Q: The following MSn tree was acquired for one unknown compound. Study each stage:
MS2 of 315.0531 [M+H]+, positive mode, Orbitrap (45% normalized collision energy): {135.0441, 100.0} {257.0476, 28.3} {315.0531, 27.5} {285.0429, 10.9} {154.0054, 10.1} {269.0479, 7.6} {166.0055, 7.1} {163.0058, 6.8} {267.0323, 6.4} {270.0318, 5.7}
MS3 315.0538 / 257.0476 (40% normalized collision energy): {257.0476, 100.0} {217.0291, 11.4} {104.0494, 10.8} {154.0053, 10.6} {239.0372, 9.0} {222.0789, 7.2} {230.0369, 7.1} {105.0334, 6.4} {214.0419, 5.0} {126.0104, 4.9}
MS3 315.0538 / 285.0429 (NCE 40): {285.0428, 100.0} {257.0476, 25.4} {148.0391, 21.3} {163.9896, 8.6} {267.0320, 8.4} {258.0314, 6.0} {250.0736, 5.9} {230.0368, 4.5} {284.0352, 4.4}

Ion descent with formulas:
C16H12ClN2O3+, minus C2H2O2 gives C14H10ClN2O+
C16H12ClN2O3+, minus CH2O gives C15H10ClN2O2+
1. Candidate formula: C16H11ClN2O3
2. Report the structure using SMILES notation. O=c1[nH]c(Cc2cccc3c2OCO3)nc2cc(Cl)ccc12
